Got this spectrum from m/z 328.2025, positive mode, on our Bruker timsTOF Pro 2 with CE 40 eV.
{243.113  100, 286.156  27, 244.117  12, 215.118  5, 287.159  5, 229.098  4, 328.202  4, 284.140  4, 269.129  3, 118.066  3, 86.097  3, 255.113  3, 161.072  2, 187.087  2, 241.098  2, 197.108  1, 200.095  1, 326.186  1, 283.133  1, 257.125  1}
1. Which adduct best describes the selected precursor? [M+H-H2O]+
2. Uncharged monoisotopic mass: 345.2052
3. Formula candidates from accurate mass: C19H27N3O3 (+1.6 ppm), C9H28FN9O2S (-3.7 ppm), C18H32ClNO3 (-3.7 ppm), C17H24FN7 (-5.6 ppm); 27 CHNOPSFCl formulas within 10 ppm
4. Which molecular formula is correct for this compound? C19H27N3O3
5. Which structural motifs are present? carboxylic acid; amide; tertiary amine; aniline nitrogen; benzene ring; piperazine
6. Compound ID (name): 1-[({3-[4-(propan-2-yl)piperazin-1-yl]phenyl}carbamoyl)methyl]cyclopropane-1-carboxylic acid
7. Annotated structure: CC(C)N1CCN(c2cccc(NC(=O)CC3(C(=O)O)CC3)c2)CC1
